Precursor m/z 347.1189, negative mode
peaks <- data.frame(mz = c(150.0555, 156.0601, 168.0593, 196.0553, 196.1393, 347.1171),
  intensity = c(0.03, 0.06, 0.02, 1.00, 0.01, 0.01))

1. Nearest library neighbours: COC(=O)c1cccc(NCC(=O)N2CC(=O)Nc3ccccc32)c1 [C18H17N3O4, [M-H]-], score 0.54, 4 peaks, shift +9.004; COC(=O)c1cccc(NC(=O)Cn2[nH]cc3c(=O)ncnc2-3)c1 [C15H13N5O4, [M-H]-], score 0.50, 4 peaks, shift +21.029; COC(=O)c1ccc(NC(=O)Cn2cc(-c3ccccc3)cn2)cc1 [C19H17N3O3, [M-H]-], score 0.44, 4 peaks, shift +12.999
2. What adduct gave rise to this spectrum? [M-H]-
3. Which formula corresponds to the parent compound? C16H20N4O3S
4. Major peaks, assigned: 196.0553 C8H10N3OS-; 156.0601 C6H10N3S-; 150.0555 C8H8NO2-
5. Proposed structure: COc1ccc(C(=O)NC(=O)CSc2n[nH]c(C(C)(C)C)n2)cc1
6. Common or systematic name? N-{2-[(5-tert-butyl-1H-1,2,4-triazol-3-yl)sulfanyl]acetyl}-4-methoxybenzamide
7. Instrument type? Bruker timsTOF Pro 2
8. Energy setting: 20 eV
9. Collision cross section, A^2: 185.3
